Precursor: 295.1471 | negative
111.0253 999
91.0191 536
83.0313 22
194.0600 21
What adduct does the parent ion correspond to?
[M-H]-
Uncharged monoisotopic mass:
296.1536
What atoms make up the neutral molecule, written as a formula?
C15H21FN2O3
Annotate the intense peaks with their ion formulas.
111.0253 C6H4FO-; 91.0191 C6H3O-
Annotated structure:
COCCN1CCC(CNC(=O)c2cc(F)ccc2O)C1
Instrument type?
Bruker timsTOF Pro 2
Which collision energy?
60 eV
CCS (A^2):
171.8
